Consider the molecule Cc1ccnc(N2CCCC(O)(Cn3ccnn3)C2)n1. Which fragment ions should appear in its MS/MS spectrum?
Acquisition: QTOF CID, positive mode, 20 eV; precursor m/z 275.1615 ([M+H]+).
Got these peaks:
strong (>30%): 188.1189 [C11H14N3+] 275.1622 [C13H19N6O+]
medium (5-30%): 176.1193 [C10H14N3+] 206.1300 [C11H16N3O+] 257.1520 [C13H17N6+]
weak (<5%): 97.0653 [C6H9O+] 110.0718 [C5H8N3+] 122.0718 [C6H8N3+]
Ion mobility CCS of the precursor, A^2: 156.8
